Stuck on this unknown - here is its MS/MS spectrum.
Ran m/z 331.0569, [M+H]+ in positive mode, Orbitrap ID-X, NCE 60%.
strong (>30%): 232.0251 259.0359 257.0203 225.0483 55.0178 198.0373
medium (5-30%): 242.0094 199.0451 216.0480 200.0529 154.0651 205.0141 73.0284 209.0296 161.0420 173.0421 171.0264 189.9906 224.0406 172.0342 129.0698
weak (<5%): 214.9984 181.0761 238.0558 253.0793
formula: C16H14N2O2S2
groups: carboxylic acid; thioether; benzene ring; thiophene; pyrimidine
smiles: Cc1ccc(-c2csc3ncnc(SCCC(=O)O)c23)cc1
name: TTP 22
